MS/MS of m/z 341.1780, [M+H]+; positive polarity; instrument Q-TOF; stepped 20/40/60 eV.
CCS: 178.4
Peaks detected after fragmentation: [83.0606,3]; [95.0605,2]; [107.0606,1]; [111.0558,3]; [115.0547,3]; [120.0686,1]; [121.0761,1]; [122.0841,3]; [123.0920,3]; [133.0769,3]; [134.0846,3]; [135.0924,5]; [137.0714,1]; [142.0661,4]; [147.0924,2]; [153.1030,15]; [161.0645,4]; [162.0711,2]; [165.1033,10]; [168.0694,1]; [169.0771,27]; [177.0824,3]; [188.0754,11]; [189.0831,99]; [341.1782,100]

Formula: C19H21FN4O
Smiles: Cc1cc(NCC2CCOC2c2nccn2C)c2cccc(F)c2n1
